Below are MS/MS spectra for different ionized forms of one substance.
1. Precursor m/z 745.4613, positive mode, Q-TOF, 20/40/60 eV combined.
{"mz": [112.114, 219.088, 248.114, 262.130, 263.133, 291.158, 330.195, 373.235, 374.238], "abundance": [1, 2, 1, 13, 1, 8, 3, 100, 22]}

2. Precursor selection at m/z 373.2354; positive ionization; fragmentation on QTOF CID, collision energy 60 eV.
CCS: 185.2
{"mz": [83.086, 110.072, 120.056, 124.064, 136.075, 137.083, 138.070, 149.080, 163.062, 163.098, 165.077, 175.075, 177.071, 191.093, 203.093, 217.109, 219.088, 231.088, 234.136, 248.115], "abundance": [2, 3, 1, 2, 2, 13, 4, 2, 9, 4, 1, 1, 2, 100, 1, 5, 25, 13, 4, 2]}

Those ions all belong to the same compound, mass 372.2270 from 745.4613 as [2M+H]+; 372.2281 from 373.2354 as [M+H]+.
Formula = C19H28N6O2
Fragments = from the [2M+H]+ precursor, 373.235 C19H29N6O2+, 262.130 C12H16N5O2+
Smiles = O=C(Nc1cnc(N2CCNCC2)nc1)C1CC(=O)N(C2CCCCC2)C1
